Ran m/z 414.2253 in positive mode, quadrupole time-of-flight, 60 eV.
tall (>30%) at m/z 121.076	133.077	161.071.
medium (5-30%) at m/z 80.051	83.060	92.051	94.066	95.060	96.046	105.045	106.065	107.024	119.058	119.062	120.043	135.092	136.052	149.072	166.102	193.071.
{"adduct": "[M+H]+", "neutral_mass": "413.2175", "formula": "C20H27N7O3", "fragments": "161.071 C9H9N2O+, 133.077 C8H9N2+, 121.076 C7H9N2+, 106.065 C7H8N+, 83.060 C4H7N2+", "smiles": "Cn1cc(C2C(CNc3c(C#N)c(=O)n(C)c(=O)n3C)CC(=O)N2C(C)(C)C)cn1"}
